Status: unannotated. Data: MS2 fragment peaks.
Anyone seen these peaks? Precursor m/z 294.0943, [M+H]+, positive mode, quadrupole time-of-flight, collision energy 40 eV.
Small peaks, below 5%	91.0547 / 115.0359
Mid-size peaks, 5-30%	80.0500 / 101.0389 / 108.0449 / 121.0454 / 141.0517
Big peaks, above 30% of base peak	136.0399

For [M+H]+ the neutral molecule weighs 294.0943 - 1.0073 = 293.0870.
Formula: C15H13F2NO3, +2.3 ppm, RDBE 9 (one of 39 candidates at 10 ppm).
Fragment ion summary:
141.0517 C8H7F2+, loss of C7H7NO3
108.0449 C6H6NO+, loss of C9H8F2O2
101.0389 C8H5+, loss of C7H9F2NO3
80.0500 C5H6N+, loss of C10H8F2O3
This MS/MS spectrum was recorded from Cc1ccc(C(=O)OCCc2cccc(F)c2F)c(=O)[nH]1, which has the formula C15H13F2NO3.
Isomers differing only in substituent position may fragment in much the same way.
